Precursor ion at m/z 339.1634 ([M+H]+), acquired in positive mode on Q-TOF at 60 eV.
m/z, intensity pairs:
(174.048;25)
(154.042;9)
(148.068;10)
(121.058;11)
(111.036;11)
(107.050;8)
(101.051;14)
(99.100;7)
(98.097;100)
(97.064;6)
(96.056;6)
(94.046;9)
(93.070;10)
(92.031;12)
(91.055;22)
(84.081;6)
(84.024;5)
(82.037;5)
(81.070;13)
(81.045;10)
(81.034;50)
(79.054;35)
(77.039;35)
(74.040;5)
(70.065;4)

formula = C16H20F2N4O2
smiles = O=C(Nc1cnn(CC(F)F)c1)N1CCCCCC1c1ccco1
name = N-[1-(2,2-difluoroethyl)-1H-pyrazol-4-yl]-2-(furan-2-yl)azepane-1-carboxamide
